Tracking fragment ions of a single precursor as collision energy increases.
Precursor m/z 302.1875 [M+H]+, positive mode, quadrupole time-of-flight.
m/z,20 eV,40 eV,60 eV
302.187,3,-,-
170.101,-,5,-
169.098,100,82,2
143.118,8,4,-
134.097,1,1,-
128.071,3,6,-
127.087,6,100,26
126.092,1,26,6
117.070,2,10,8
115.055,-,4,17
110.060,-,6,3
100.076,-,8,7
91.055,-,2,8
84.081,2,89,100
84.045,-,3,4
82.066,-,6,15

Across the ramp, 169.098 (C8H13N2O2+) is the base peak at the low end and 84.081 (C5H10N+) at the high end.
For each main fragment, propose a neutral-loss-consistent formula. 169.098 C8H13N2O2+; 127.087 C6H11N2O+; 126.092 C7H12NO+; 117.070 C9H9+; 115.055 C9H7+; 84.081 C5H10N+; 82.066 C5H8N+. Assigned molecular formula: C17H23N3O2. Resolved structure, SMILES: CC(=O)NC1CCCN(C(=O)NC2CC2c2ccccc2)C1.
